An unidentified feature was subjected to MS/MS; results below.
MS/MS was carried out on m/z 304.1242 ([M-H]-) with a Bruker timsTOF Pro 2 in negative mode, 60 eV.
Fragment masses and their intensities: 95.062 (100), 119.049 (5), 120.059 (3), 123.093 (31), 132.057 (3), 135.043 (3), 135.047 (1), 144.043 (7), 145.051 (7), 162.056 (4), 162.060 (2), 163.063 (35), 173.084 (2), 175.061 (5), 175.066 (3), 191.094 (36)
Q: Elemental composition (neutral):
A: C14H19N5OS
Q: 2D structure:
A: CCn1nc(C)c(C(=O)Nc2nc(C3(C)CC3)ns2)c1C
